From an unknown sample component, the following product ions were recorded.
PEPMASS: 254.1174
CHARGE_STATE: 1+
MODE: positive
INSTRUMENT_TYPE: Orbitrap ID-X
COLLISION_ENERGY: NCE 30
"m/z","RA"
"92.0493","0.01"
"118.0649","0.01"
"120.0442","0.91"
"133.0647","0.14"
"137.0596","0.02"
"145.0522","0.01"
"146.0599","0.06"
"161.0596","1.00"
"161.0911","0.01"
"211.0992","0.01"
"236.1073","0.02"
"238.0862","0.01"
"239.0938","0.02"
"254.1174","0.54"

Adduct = [M+H]+
Neutral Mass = 253.1103
Precursor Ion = C16H16NO2+
Fragments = 161.0596 C10H9O2+; 146.0599 C9H8NO+; 133.0647 C9H9O+; 120.0442 C7H6NO+
Formula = C16H15NO2
Smiles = COc1ccc(C=CC(=O)c2ccc(N)cc2)cc1
